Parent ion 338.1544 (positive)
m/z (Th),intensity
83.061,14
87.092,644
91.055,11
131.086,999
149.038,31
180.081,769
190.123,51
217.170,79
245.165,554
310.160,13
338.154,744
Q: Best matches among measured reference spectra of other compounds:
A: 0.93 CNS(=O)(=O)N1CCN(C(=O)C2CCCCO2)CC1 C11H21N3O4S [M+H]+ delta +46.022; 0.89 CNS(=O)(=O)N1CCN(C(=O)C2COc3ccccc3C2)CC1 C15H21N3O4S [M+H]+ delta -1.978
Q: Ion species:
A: [M+H]+
Q: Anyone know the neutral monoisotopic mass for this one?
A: 337.1460
Q: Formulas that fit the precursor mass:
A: C13H24FN3O4S (-0.1 ppm), C16H23N3O3S (+3.3 ppm), C9H20FN9O2S (+7.9 ppm), C17H24NO4P (+8.4 ppm); 46 CHNOPSFCl formulas within 10 ppm
Q: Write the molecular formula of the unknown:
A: C16H23N3O3S
Q: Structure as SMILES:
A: CNS(=O)(=O)N1CCN(C(=O)Cc2ccc3c(c2)CCC3)CC1
Q: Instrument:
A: Bruker timsTOF Pro 2
Q: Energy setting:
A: 20 eV
Q: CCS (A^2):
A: 181.1
